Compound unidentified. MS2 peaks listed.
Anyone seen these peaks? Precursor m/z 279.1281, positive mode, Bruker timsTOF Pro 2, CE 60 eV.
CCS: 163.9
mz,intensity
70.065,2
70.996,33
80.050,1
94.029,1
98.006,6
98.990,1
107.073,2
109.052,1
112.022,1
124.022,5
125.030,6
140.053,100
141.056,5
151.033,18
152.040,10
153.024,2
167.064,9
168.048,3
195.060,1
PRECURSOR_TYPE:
[M+H]+
Monoisotopic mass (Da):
278.1201
Elemental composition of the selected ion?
C13H19N4OS+
Dominant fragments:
152.040 C7H8N2S+, 151.033 C7H7N2S+, 140.053 C7H10NS+
Ion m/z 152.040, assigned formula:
C7H8N2S+
Product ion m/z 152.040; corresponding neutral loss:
C6H11N2O
Determine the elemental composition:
C13H18N4OS
rdbe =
7
Functional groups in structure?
amide; imidazole; thiazole
Putative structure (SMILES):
CC(C)c1nc(CC(=O)NCCn2ccnc2)cs1
